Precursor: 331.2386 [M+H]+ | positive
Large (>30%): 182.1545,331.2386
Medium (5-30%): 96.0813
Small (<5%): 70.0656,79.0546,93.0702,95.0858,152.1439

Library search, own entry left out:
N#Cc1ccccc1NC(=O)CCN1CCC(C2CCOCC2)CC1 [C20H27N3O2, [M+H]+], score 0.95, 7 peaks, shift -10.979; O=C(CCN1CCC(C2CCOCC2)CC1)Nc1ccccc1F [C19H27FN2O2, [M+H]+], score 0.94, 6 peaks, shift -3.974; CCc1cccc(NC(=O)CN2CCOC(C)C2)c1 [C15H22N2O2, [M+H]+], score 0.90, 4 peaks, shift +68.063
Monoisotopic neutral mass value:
330.2307
What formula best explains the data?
C20H30N2O2
For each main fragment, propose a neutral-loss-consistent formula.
182.1545 C11H20NO+, 152.1439 C10H18N+, 96.0813 C6H10N+, 70.0656 C4H8N+
Q: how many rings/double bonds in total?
7
Deduced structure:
CN(C(=O)CCN1CCC(C2CCOCC2)CC1)c1ccccc1
Instrument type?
Bruker timsTOF Pro 2
Which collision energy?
20/40/60 eV combined
CCS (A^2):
190.1
